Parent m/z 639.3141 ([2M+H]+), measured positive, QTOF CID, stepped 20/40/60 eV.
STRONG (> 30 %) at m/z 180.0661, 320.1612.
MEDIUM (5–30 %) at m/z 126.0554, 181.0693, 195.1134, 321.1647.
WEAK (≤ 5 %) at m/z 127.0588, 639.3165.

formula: C16H21N3O4
smiles: Cc1cc(O)cc(=O)n1CCC(=O)N1CCCC2C(=O)NCC21
